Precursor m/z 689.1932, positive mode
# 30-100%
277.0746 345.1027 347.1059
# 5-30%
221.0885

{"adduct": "[2M+H]+", "formula": "C16H16N4O3S", "instrument": "Bruker timsTOF Pro 2", "collision_energy": "40 eV", "ccs": "233.2"}
